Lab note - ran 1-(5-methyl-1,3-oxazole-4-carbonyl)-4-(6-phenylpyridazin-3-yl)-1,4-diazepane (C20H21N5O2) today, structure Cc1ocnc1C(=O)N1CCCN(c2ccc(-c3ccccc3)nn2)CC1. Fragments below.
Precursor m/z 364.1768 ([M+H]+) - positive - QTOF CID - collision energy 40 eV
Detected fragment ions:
110.0243 | 999 C5H4NO2+
139.0505 | 265 C6H7N2O2+
167.0820 | 257 C8H11N2O2+
184.0875 | 226 C11H10N3+
198.1031 | 172 C12H12N3+
212.1186 | 837 C13H14N3+
255.1609 | 189 C15H19N4+
364.1774 | 357 C20H22N5O2+
